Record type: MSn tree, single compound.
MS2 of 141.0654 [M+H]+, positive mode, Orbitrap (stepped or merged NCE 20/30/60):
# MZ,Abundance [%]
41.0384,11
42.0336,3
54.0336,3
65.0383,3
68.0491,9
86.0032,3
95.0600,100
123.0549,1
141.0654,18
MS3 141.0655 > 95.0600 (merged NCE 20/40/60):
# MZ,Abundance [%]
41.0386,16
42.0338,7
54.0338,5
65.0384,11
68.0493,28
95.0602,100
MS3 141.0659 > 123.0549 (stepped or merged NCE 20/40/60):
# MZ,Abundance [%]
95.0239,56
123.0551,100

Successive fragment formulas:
C6H9N2O2+ -(CH2O2)-> C5H7N2+
C6H9N2O2+ -(H2O)-> C6H7N2O+
{"formula": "C6H8N2O2", "name": "2-(4-methyl-1H-pyrazol-1-yl)acetic acid", "smiles": "Cc1cnn(CC(=O)O)c1"}
